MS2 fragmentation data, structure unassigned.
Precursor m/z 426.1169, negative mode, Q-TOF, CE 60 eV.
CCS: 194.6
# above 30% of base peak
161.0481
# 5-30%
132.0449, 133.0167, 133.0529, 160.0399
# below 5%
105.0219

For [M+HCOO]- the neutral molecule weighs 426.1169 - 44.9982 = 381.1187.
Tolerance 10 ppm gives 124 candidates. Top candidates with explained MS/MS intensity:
C25H19NOS -0.1 ppm, 100%
C19H18F3NO4 -0.3 ppm, 100%
C17H15N7O4 +0.4 ppm, 100%
C17H23N3O3S2 +1.6 ppm, 100%
C11H21Cl2N9O2 -2.2 ppm, 100%
Coverage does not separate C19H18F3NO4 from C17H15N7O4; the formula is C19H18F3NO4 (-0.3 ppm, RDBE 10).
Main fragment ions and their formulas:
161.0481 C9H7NO2-, loss of C11H12F3O4
160.0399 C9H6NO2-, loss of C11H13F3O4
133.0529 C8H7NO-, loss of C12H12F3O5
133.0167 C7H3NO2-, loss of C13H16F3O4
132.0449 C8H6NO-, loss of C12H13F3O5
Fragment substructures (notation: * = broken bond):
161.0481 *Oc1ccc2c(c1)CCC(=O)N2
160.0399 *Oc1ccc2c(c1)CCC(=O)N2
Answer: C19H18F3NO4, c1ccc(C(F)(F)F)cc1OCC(O)COc1ccc2c(c1)CCC(=O)N2
Caveat: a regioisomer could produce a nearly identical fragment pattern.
